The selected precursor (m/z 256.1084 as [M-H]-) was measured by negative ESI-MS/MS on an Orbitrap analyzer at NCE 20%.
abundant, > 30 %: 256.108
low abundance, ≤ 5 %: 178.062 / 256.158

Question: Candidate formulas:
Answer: C11H19ClF3N (-0.5 ppm), C14H15N3O2 (-2.9 ppm), C7H12FN9O (+3.1 ppm), C7H20FN5S2 (+4.9 ppm); 7 CHNOPSFCl formulas within 5 ppm
Question: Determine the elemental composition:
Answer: C14H15N3O2
Question: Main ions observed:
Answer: 178.062 C8H8N3O2-
Question: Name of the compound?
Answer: N-[3-(oxolan-2-yl)-1H-pyrazol-5-yl]benzamide
Question: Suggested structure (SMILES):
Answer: C1CCOC1c1cc(NC(=O)c2ccccc2)[nH]n1
